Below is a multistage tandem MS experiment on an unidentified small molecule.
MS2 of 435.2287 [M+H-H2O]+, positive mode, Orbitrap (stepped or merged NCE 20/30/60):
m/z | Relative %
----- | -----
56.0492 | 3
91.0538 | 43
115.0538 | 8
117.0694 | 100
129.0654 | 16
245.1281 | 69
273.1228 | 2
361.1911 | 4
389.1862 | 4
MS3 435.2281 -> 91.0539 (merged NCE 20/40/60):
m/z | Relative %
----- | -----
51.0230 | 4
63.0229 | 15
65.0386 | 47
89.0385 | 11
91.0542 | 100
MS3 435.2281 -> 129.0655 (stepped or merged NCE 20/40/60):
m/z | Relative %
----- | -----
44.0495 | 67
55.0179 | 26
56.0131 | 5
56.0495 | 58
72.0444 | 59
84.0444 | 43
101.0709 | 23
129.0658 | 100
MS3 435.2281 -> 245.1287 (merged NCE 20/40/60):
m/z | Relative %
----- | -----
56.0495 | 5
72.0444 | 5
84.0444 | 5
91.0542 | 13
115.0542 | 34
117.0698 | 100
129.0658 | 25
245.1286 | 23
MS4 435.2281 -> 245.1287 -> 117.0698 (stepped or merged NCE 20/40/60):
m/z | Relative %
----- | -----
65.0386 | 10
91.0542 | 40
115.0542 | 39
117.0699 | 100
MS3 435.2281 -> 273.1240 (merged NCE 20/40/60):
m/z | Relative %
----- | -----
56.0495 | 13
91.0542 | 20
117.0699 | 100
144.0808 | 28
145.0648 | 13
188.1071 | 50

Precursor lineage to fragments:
C26H31N2O4+ -(C19H24N2O4)-> C7H7+
C26H31N2O4+ -(C21H22O2)-> C5H9N2O2+
C26H31N2O4+ -(C12H14O2)-> C14H17N2O2+ -(C5H8N2O2)-> C9H9+
C26H31N2O4+ -(C11H14O)-> C15H17N2O3+
{"formula": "C26H32N2O5", "smiles": "N(C(C)C(=O)N(CC(=O)O)C1Cc2ccccc2C1)C(CCc1ccccc1)C(=O)OCC", "name": "Delapril"}
